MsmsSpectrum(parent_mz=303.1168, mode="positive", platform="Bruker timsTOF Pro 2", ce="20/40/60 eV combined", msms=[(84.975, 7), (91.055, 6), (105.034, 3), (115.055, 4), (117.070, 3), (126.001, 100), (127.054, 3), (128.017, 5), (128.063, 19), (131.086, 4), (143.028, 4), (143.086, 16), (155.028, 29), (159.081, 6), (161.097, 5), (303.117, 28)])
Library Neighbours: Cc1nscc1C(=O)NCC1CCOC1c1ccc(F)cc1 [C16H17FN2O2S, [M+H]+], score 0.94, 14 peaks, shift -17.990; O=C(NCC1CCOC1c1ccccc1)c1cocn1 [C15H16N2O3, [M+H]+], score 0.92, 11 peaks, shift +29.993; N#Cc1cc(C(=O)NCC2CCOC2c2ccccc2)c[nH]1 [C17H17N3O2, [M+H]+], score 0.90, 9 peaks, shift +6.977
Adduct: [M+H]+
Candidate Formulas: C16H18N2O2S (+2.1 ppm), C10H21Cl2FN4O (+6.2 ppm), C10H23ClN2O4S (+9.3 ppm), C9H19FN2O8 (-10.0 ppm); 49 CHNOPSFCl formulas within 10 ppm
Formula: C16H18N2O2S
Fragments: 161.097 C11H13O+, 159.081 C11H11O+, 155.028 C6H7N2OS+, 143.086 C11H11+, 128.063 C10H8+, 128.017 C5H6NOS+, 126.001 C5H4NOS+, 91.055 C7H7+
Smiles: Cc1nscc1C(=O)NCC1CCOC1c1ccccc1
